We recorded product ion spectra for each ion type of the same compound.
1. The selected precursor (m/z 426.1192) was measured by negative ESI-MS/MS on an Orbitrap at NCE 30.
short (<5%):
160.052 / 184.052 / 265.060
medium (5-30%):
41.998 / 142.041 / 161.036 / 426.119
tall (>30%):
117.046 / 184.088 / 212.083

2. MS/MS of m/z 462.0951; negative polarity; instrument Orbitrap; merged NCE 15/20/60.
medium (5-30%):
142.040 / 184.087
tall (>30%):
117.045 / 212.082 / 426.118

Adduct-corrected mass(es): 427.1265 from 426.1192 as [M-H]-; 427.1257 from 462.0951 as [M+Cl]-.
1. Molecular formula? C21H16F3N5O2
2. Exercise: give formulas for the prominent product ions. from the [M+Cl]- precursor, 426.118 C21H15F3N5O2-; 212.082 C12H10N3O-; 117.045 C7H5N2-
3. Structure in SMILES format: O=C(c1n[nH]c2ccccc12)N1CCCC1c1nc(-c2cccc(C(F)(F)F)c2)no1
4. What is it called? 3-(2-{3-[3-(TRIFLUOROMETHYL)PHENYL]-1,2,4-OXADIAZOL-5-YL}PYRROLIDINE-1-CARBONYL)-1H-INDAZOLE
